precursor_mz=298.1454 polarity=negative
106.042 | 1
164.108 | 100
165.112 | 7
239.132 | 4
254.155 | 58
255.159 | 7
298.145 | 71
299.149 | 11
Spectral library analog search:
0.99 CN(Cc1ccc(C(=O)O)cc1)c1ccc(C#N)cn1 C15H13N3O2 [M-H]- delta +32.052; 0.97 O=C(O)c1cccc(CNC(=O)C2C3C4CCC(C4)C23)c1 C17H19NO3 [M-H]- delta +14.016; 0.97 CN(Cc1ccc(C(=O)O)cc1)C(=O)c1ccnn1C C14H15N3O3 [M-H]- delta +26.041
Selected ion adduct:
[M-H]-
Molecular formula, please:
C18H21NO3
Exercise: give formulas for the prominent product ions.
254.155 C17H20NO-, 239.132 C16H17NO-, 164.108 C10H14NO-
Unsaturation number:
9
Inferred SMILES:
CN(Cc1ccc(C(=O)O)cc1)C(=O)C1C2C3CCC(C3)C12
MS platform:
Bruker timsTOF Pro 2
Collision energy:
20/40/60 eV combined
Collision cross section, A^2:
186.2
